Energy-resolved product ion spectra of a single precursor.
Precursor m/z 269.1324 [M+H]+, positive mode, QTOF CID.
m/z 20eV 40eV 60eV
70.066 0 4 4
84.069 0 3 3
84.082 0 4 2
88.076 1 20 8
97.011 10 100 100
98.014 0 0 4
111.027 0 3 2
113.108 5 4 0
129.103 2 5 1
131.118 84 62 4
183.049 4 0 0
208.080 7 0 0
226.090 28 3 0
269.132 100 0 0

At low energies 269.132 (C13H21N2O2S+) dominates the spectrum; 97.011 (C5H5S+) does so at high energies.
1. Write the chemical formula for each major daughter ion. 226.090 C11H16NO2S+, 131.118 C6H15N2O+, 97.011 C5H5S+, 88.076 C4H10NO+
2. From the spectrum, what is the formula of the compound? C13H20N2O2S
3. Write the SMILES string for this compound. C(CO)N1CCN(C(=O)CCc2cccs2)CC1
